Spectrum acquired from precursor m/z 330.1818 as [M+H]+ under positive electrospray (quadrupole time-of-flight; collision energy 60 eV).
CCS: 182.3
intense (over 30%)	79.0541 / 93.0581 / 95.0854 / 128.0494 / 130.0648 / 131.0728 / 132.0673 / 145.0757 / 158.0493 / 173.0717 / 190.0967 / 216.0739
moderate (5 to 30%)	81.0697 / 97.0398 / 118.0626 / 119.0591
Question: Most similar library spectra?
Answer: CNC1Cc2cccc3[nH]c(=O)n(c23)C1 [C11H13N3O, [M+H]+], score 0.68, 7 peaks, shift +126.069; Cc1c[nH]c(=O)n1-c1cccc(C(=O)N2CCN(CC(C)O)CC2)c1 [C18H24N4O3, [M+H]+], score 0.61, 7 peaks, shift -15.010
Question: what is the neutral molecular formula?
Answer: C18H23N3O3
Question: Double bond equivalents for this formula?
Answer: 9
Question: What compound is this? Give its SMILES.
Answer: Cc1c[nH]c(=O)n1-c1cccc(NC(=O)CC2(O)CCCCC2)c1
